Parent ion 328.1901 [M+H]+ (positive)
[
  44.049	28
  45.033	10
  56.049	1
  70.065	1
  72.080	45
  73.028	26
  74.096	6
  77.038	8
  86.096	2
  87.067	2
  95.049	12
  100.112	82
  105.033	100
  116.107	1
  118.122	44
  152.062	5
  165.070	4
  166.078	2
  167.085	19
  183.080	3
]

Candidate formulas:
C10H23F2N7O3 (-0.7 ppm), C20H25NO3 (-1.9 ppm), C11H27FN5O3P (-2.2 ppm); 16 CHNOPSFCl formulas within 5 ppm
Neutral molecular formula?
C20H25NO3
Key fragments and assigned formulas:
105.033 C7H5O+; 100.112 C6H14N+; 72.080 C4H10N+
What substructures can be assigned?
ester; alcohol; tertiary amine; benzene ring
What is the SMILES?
CCN(CC)CCOC(=O)C(O)(c1ccccc1)c1ccccc1
What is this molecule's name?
Benactyzine
MS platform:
Orbitrap ID-X
Collision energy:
NCE 60%
